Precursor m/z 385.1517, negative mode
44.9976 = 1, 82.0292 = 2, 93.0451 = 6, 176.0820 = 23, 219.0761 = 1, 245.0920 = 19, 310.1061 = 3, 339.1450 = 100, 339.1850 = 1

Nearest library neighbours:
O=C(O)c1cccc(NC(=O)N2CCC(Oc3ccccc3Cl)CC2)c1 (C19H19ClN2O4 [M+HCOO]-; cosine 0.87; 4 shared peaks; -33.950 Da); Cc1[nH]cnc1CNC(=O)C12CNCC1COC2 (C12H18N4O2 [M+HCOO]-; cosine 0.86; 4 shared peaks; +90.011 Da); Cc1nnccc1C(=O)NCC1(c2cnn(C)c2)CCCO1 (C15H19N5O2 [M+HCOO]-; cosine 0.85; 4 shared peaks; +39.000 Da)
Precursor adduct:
[M+HCOO]-
Monoisotopic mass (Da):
340.1535
Which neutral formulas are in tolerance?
C18H20N4O3 (-0.1 ppm), C10H21F5N4O3 (+0.3 ppm), C16H22F2N4S (+0.5 ppm), C11H20N10OS (-2.1 ppm), C14H24F3N2O2P (+2.2 ppm); 26 CHNOPSFCl formulas within 5 ppm
Molecular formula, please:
C18H20N4O3
Canonical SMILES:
CCOc1ccc(NC(=O)N2CCN(c3cccnc3)C(=O)C2)cc1
Instrument:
Orbitrap ID-X
Energy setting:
20% (normalized)
